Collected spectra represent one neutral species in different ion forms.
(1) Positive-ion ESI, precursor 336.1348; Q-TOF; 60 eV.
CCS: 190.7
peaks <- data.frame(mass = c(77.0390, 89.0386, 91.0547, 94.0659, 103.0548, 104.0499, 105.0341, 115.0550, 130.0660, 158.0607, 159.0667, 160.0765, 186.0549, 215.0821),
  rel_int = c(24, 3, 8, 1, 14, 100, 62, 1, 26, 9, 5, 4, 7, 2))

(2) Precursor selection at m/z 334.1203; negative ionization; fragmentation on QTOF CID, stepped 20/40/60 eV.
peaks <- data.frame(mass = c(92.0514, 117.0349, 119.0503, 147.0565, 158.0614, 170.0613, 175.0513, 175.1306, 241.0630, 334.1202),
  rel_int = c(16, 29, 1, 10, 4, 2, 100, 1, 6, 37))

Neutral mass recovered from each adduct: 335.1275 from 336.1348 as [M+H]+; 335.1276 from 334.1203 as [M-H]-.
Formula: C19H17N3O3
Fragments: from the [M-H]- precursor, 241.0630 C13H9N2O3-; 175.0513 C9H7N2O2-; 147.0565 C8H7N2O-; 117.0349 C8H5O-; 92.0514 C6H6N-
Smiles: Cc1nc(-c2ccccc2)oc1C(=O)NCC(=O)Nc1ccccc1
Name: 2-[(4-methyl-2-phenyl-1,3-oxazol-5-yl)formamido]-N-phenylacetamide
